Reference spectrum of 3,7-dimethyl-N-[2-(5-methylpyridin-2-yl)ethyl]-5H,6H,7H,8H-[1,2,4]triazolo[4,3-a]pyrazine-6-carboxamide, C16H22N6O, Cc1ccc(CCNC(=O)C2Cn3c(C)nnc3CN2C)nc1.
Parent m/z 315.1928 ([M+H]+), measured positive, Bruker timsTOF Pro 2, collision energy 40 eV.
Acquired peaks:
82.066 [9](C5H8N+) 96.056 [4](C4H6N3+) 97.076 [4](C5H9N2+) 110.072 [14](C5H8N3+) 120.081 [58](C8H10N+) 123.093 [7](C7H11N2+) 125.083 [6](C5H9N4+) 151.098 [100](C7H11N4+) 163.087 [6](C9H11N2O+) 169.110 [6] 179.094 [9](C8H11N4O+) 208.120 [4](C9H14N5O+)
CCS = 168.9
